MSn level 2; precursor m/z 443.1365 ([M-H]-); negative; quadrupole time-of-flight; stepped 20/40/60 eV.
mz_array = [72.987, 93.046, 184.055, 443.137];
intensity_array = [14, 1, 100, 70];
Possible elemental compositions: C16H22ClFN8O4 (+0.3 ppm), C19H23F3N4O3S (-1.2 ppm), C19H29ClF3O4P (-1.4 ppm), C11H24F4N6O6S (+5.3 ppm), C12H24ClF2N10O2P (-9.0 ppm); 267 CHNOPSFCl formulas within 10 ppm
What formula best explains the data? C19H23F3N4O3S
For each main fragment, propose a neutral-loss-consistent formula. 184.055 C7H10N3OS-
Any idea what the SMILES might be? c1(NC(=O)NC(CCOC)c2cccc(C(F)(F)F)c2)nnc(C2CCOCC2)s1
